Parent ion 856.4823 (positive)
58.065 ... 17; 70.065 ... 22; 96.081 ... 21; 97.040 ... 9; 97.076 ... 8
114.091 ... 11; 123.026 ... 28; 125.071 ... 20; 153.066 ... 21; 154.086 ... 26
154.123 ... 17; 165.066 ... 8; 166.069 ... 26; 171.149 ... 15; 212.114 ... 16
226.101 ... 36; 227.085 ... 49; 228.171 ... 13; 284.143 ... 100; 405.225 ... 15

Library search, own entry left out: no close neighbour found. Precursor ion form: [M+H]+. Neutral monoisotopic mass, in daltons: 855.4749. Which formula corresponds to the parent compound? C36H65N13O9S. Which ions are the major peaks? 227.085 C10H15N2O2S+, 226.101 C10H16N3OS+, 166.069 C9H12NS+, 154.086 C8H12NO2+, 153.066 C7H9N2O2+, 123.026 C7H7S+, 96.081 C6H10N+, 70.065 C4H8N+. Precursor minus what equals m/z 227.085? C26H51N11O7. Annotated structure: [N-]=[N+]=NCC(=O)NC(CCCN=C(N)N)C(=O)NCC(=O)NCCCCCC(=O)NCCCOCCOCCOCCCNC(=O)CCCCC1SCC2NC(=O)NC21. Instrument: Orbitrap ID-X, MSn scans merged into one pseudo-MS2. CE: stepped or merged NCE 20/30/40/60.
